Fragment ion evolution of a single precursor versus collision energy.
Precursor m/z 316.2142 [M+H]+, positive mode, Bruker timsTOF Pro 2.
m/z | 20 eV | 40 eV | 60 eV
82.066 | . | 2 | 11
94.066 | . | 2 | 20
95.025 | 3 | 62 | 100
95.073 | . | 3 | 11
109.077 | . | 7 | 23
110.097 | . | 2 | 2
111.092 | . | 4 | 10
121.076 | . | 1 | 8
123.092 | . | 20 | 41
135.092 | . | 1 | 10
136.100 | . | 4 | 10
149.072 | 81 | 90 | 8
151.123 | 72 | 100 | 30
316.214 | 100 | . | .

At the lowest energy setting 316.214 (C17H26N5O+) is the base peak; at the highest, 95.025 (C4H3N2O+) is.
Top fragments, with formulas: 151.123 C9H15N2+; 149.072 C8H9N2O+; 136.100 C8H12N2+; 135.092 C8H11N2+; 123.092 C7H11N2+; 111.092 C6H11N2+; 109.077 C6H9N2+; 95.025 C4H3N2O+
Give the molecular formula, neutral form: C17H25N5O
SMILES: Cc1nn(C)c(C)c1CC(C)NC(=O)c1cnn(C2CCC2)c1
So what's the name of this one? 1-cyclobutyl-N-[1-(1,3,5-trimethyl-1H-pyrazol-4-yl)propan-2-yl]-1H-pyrazole-4-carboxamide
